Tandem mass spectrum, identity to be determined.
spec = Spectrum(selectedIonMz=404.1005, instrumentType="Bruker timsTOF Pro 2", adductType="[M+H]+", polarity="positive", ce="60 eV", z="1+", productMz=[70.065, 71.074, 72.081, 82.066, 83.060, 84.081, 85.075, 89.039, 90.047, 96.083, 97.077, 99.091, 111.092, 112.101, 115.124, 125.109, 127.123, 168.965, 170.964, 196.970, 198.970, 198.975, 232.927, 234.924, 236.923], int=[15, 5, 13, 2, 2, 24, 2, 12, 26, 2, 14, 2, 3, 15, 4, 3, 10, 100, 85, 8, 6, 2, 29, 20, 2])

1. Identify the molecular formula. C16H26BrN3O2S
2. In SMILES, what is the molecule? CCN1CCN(CCCNS(=O)(=O)c2ccc(Br)c(C)c2)CC1
